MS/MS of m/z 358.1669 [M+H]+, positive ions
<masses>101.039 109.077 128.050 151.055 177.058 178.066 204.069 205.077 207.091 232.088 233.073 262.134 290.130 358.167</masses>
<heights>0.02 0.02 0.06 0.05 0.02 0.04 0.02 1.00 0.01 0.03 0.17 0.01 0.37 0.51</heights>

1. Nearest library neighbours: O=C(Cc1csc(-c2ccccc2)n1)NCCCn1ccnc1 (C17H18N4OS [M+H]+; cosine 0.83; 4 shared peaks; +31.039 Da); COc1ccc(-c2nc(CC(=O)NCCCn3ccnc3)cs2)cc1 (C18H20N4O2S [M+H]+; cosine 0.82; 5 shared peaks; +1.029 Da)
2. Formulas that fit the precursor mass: C21H19N5O (+1.9 ppm), C21H27NS2 (+3.2 ppm), C10H25ClFN9S (-8.4 ppm), C14H26ClF2N3O3 (-9.7 ppm); 53 CHNOPSFCl formulas within 10 ppm
3. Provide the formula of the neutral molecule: C21H19N5O
4. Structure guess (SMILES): CC(Cn1cccn1)NC(=O)c1cc(-c2cccnc2)nc2ccccc12
5. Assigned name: N-[1-(1H-pyrazol-1-yl)propan-2-yl]-2-(pyridin-3-yl)quinoline-4-carboxamide
6. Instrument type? Bruker timsTOF Pro 2
7. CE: stepped 20/40/60 eV
8. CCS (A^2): 193.5
